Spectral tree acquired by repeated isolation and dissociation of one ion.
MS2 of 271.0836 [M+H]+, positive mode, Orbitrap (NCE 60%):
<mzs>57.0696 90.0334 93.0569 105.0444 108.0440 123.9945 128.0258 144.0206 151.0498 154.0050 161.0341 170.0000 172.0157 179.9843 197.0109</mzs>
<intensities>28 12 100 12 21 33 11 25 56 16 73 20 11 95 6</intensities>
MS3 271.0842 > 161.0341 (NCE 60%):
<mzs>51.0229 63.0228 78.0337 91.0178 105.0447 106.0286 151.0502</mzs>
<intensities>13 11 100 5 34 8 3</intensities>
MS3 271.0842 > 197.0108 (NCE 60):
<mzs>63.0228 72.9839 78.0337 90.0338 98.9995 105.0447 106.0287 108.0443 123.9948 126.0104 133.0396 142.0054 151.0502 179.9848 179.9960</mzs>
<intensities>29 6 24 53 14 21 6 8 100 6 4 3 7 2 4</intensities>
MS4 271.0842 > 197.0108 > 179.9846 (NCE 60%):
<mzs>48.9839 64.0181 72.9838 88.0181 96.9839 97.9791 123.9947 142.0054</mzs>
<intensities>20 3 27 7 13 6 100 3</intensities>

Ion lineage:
C12H16ClN2O3+ -(C4H11ClO)-> C8H5N2O2+
C12H16ClN2O3+ -(C4H10O)-> C8H6ClN2O2+ -(H3N)-> C8H3ClNO2+
Which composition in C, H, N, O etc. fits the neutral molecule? C12H15ClN2O3. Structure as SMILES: CC(C)(C)NC(=O)Nc1cc(C(=O)O)ccc1Cl.
